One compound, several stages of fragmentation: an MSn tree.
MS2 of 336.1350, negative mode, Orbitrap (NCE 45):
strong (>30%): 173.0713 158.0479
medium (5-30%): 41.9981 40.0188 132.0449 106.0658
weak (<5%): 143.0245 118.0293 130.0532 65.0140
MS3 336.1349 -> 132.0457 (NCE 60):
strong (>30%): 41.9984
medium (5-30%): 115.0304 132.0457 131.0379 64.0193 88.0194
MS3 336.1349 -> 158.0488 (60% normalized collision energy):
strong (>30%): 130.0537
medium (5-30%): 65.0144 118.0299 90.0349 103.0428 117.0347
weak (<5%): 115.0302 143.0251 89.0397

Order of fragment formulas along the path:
C19H18N3O3- -(C11H12N2O2)-> C8H6NO-
C19H18N3O3- -(C10H12NO2)-> C9H6N2O-
Which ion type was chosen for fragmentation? [M-H]-
What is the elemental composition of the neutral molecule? C19H19N3O3
Report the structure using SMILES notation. COc1cccc(-c2cc(C(=O)Nc3cc(CO)ccc3C)[nH]n2)c1
